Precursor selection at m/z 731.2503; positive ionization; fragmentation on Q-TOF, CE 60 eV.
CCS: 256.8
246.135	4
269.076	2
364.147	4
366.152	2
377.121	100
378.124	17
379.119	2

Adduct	[2M+Na]+
Formula	C16H17F3N4O2
Precursor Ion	C32H34F6N8NaO4+
